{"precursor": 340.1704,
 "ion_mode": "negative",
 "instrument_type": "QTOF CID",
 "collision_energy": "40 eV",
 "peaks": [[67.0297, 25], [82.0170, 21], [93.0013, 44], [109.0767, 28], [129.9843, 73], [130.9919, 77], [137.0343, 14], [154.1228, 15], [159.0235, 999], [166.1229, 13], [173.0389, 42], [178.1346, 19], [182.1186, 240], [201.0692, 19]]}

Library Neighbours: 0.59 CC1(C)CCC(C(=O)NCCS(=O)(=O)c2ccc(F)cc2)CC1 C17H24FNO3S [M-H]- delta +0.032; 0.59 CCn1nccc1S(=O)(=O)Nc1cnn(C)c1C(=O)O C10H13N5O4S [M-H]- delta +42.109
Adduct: [M-H]-
Neutral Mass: 341.1773
Formula: C16H27N3O3S
Fragments: 159.0235 C5H7N2O2S-, 130.9919 C3H3N2O2S-, 129.9843 C3H2N2O2S-
Smiles: CC1CCCCC1NC(=O)C(C)S(=O)(=O)c1nccn1C(C)C
